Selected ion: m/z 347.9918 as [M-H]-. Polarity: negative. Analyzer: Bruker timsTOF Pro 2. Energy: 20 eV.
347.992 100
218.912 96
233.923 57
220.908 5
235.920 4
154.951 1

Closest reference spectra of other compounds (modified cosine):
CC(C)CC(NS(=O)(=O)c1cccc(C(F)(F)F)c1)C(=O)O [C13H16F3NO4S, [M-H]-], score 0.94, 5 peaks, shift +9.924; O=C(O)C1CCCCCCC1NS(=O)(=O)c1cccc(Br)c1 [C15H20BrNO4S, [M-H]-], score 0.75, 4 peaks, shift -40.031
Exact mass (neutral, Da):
348.9983
Identify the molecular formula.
C12H16BrNO4S
Annotate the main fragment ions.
233.923 C6H5BrNO2S-, 218.912 C6H4BrO2S-
Resolved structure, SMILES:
CCC(C)C(NS(=O)(=O)c1ccc(Br)cc1)C(=O)O
